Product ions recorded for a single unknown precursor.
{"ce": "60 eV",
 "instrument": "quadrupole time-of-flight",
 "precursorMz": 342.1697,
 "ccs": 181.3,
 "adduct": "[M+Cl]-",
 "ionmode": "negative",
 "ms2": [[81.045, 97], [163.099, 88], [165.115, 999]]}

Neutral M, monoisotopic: 307.2008. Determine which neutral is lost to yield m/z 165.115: C7H12ClNO2. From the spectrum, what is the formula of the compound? C15H25N5O2. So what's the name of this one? 3-(1H-imidazol-2-yl)-N-[(1-methoxycyclobutyl)methyl]-4-methylpiperazine-1-carboxamide. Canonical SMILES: c1(C2CN(C(=O)NCC3(OC)CCC3)CCN2C)ncc[nH]1.
